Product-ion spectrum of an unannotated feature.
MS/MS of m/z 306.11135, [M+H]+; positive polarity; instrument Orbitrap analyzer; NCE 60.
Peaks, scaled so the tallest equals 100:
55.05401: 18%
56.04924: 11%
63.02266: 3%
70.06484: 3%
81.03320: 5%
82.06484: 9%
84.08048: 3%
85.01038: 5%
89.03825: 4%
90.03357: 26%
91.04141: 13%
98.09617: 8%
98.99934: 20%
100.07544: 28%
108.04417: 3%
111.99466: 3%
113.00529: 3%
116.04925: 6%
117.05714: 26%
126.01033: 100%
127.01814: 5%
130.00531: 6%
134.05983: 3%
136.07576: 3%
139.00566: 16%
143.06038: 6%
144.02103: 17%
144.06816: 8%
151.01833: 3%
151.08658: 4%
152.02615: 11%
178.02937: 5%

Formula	C14H16ClN5O
Smiles	c1(Cn2cc(CN3CCCCC3=O)nn2)cncc(Cl)c1
